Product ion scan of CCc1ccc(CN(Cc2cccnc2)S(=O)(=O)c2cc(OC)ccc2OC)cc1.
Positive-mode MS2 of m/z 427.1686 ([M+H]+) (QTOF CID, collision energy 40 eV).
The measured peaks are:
tall [>30%]: 94.065 [C6H8N+] 107.061 [C6H7N2+] 119.086 [C9H11+] 225.139 [C15H17N2+] | medium [5-30%]: 91.055 [C7H7+] 92.050 [C6H6N+] 93.058 [C6H7N+] 109.065 [C7H9O+] 121.076 [C7H9N2+] 137.060 [C8H9O2+] 196.110 427.168 [C23H27N2O4S+] | short [<5%]: 117.070 [C9H9+] 134.097 [C9H12N+] 201.022 [C8H9O4S+] 208.113 [C15H14N+] 309.091 334.110 [C17H20NO4S+]
CCS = 202.7
